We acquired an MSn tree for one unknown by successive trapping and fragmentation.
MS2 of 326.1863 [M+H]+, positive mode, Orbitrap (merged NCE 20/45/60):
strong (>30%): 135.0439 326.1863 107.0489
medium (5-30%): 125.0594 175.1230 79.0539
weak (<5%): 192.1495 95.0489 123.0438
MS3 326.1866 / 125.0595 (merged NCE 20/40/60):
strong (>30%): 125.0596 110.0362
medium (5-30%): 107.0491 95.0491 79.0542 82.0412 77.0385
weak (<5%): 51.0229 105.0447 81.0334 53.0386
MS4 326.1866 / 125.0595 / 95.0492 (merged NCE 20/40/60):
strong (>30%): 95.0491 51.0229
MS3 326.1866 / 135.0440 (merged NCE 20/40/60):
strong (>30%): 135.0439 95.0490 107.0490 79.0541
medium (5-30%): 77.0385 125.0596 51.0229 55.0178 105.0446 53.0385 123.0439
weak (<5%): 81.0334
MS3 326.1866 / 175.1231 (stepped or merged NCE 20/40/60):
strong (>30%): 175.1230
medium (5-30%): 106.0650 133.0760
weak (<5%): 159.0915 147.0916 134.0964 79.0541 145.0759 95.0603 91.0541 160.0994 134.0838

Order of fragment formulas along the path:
C19H24N3O2+, minus C11H17N3 gives C8H7O2+
C19H24N3O2+, minus C8H9NO2 gives C11H15N2+
- what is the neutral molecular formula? C19H23N3O2
- Structure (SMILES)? Cc1ccc(O)cc1C(=O)N1CCCC2c3ncn(C)c3CCC21
